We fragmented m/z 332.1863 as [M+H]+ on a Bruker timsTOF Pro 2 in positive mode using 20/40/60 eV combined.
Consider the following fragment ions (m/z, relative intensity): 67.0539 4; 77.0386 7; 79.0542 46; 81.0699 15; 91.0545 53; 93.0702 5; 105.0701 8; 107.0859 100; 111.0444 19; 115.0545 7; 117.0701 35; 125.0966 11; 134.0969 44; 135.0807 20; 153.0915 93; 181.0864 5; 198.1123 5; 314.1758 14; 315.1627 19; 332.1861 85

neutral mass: 331.1784
precursor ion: C19H26NO4+
fragments: 153.0915 C9H13O2+, 134.0969 C9H12N+, 107.0859 C8H11+, 91.0545 C7H7+, 79.0542 C6H7+
diagnostic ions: 91.0545 = benzyl/tropylium
formula: C19H25NO4
rdbe: 8
groups: carboxylic acid, amide, alcohol, benzene ring
smiles: O=C(O)C12CCC(C(=O)NC(CO)Cc3ccccc3)(CC1)CC2
name: 4-[(1-hydroxy-3-phenylpropan-2-yl)carbamoyl]bicyclo[2.2.2]octane-1-carboxylic acid
